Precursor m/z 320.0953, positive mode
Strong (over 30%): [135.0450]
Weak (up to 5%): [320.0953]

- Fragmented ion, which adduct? [M+H]+
- Formula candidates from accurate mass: C8H19ClFN5O3S (-0.3 ppm), C16H17NO4S (+0.6 ppm), C14H19F2NOS2 (+1.3 ppm), C11H17F4NO3S (+4.7 ppm), C8H22ClN5O2S2 (-7.3 ppm); 57 CHNOPSFCl formulas within 10 ppm
- Which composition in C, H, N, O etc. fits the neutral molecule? C16H17NO4S
- Characteristic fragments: 135.0450 = methylenedioxybenzyl or methoxybenzoyl
- Predicted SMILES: COc1ccccc1C(=O)NCCS(=O)(=O)c1ccccc1
- Instrument: Bruker timsTOF Pro 2
- Energy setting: 20 eV
- CCS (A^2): 171.9
